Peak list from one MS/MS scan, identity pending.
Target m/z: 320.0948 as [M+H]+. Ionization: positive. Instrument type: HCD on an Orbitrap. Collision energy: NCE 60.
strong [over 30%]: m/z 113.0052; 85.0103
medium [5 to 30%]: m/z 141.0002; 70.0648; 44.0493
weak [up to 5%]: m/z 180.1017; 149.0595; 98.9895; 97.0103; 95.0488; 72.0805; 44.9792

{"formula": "C16H17NO4S", "smiles": "CN(CC1COc2ccccc2O1)C(C(=O)O)c1ccsc1"}
